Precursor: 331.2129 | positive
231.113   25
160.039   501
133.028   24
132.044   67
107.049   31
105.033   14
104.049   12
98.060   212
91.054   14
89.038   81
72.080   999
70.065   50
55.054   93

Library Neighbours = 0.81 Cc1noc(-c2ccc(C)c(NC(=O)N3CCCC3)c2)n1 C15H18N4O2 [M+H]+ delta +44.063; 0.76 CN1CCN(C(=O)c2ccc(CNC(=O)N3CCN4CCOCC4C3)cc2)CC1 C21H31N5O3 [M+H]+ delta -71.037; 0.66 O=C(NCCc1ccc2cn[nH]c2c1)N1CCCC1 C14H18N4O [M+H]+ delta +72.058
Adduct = [M+H]+
Neutral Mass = 330.2056
Candidate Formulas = C18H26N4O2 (+0.1 ppm), C18H34OS2 (+1.6 ppm), C15H27FN4O3 (-3.3 ppm), C13H26F4N4O (+4.1 ppm), C11H23FN10O (+4.8 ppm); 13 CHNOPSFCl formulas within 5 ppm
Formula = C18H26N4O2
Fragments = 160.039 C9H6NO2+, 98.060 C5H8NO+, 72.080 C4H10N+
Smiles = CN1CCN(C(=O)c2ccc(CNC(=O)N3CCCC3)cc2)CC1
Instrument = Orbitrap ID-X
Collision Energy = NCE 60
